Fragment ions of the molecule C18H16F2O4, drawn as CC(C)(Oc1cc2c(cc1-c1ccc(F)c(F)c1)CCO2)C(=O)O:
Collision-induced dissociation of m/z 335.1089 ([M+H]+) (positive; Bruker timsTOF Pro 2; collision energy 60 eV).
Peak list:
# major, 30-100%
127.0358	177.0510 [C11H7F2+]	183.0607 [C13H8F+]	201.0513 [C13H7F2+]	219.0622 [C13H9F2O+]
# moderate, 5-30%
151.0358	164.0441	171.0604	188.0438 [C12H6F2+]	199.0556 [C13H8FO+]	203.0662 [C13H9F2+]	229.0469 [C14H7F2O+]
Ion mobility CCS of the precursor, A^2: 173.8
